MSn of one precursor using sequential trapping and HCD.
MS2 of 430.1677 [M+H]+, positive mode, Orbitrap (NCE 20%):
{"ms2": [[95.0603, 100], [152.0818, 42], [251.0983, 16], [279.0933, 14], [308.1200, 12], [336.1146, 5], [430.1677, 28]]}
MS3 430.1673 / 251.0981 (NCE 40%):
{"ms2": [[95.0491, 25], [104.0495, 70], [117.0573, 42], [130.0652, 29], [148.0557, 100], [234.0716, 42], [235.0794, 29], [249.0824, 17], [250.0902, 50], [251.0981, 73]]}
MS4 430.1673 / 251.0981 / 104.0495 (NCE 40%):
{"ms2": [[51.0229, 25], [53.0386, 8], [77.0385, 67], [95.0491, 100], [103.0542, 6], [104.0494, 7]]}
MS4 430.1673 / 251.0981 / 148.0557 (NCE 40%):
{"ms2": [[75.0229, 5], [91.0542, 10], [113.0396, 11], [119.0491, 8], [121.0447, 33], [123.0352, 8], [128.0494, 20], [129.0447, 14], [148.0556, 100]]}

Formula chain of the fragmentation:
C24H21FN5O2+, minus C8H9N3O2 gives C16H12FN2+
1. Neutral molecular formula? C24H20FN5O2
2. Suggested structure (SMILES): O=C(Cc1cn(-c2ccccc2)nc1-c1ccc(F)cc1)NCC(=O)Nc1cccnc1
